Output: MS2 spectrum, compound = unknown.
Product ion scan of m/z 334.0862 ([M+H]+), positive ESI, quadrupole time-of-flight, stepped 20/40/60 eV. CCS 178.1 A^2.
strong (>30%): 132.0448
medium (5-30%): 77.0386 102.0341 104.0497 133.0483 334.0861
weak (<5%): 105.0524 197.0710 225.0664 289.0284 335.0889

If [M+H]+ is correct, the neutral compound is 334.0862 - 1.0073 = 333.0789 Da.
76 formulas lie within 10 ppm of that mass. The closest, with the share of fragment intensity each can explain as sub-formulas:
C13H9F2N7O2 +1.0 ppm, 98%
C15H15N3O4S +1.8 ppm, 98%
C10H10F3N7O3 -2.4 ppm, 98%
C11H14F2N5O3P -3.9 ppm, 98%
Coverage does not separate C15H15N3O4S from C13H9F2N7O2; the formula is C15H15N3O4S (+1.8 ppm, RDBE 10).
Product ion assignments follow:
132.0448 C8H6NO+, loss of C7H10N2O3S
104.0497 C7H6N+, loss of C8H10N2O4S
102.0341 C7H4N+, loss of C8H12N2O4S
77.0386 C6H5+, loss of C9H11N3O4S; phenyl
These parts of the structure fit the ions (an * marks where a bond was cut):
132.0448 *Cc1nc2ccccc2o1
Hit: 1-[(1,3-benzoxazol-2-yl)methyl]-N,N-dimethyl-6-oxo-1,6-dihydropyridine-3-sulfonamide, C15H15N3O4S, CN(C)S(=O)(=O)c1ccc(=O)n(Cc2nc3ccccc3o2)c1
